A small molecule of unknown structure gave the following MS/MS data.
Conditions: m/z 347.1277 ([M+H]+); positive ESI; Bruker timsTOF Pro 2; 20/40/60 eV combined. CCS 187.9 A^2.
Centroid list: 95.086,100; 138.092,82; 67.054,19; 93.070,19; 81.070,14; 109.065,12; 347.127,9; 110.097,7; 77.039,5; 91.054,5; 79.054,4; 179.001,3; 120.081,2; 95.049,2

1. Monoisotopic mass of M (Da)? 346.1197
2. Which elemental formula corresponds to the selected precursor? C17H20ClN4O2+
3. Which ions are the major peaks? 138.092 C8H12NO+; 95.086 C7H11+; 93.070 C7H9+; 81.070 C6H9+; 67.054 C5H7+
4. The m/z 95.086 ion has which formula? C7H11+
5. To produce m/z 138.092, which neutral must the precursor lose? C9H8ClN3O
6. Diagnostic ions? 77.039 = phenyl
7. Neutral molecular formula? C17H19ClN4O2
8. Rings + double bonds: 10
9. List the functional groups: urea; benzene ring; pyrrolidine; aryl chloride
10. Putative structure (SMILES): O=C(NCc1nc(-c2cccc(Cl)c2)no1)N1CCC2(CCC2)C1
